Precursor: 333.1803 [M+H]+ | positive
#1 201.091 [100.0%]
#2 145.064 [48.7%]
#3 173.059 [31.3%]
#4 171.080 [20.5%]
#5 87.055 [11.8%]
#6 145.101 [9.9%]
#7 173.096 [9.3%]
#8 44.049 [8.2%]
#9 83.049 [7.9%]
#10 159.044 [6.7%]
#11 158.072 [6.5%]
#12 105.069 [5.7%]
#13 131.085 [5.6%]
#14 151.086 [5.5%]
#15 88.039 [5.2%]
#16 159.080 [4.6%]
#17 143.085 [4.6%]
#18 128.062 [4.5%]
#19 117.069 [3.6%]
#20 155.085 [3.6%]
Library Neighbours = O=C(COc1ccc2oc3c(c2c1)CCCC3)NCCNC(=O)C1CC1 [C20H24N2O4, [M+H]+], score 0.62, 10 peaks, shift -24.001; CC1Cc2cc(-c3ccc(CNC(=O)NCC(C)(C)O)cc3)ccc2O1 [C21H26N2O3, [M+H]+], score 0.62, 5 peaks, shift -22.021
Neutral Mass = 332.1736
Formula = C18H24N2O4
Fragments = 201.091 C13H13O2+, 173.096 C12H13O+, 173.059 C11H9O2+, 171.080 C12H11O+, 145.101 C11H13+, 145.064 C10H9O+, 87.055 C3H7N2O+, 44.049 C2H6N+
Smiles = N1C(=O)N(CCOCC)C23CCCOC2C1c1cc(C)ccc1O3
Instrument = Orbitrap ID-X
Collision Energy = NCE 60
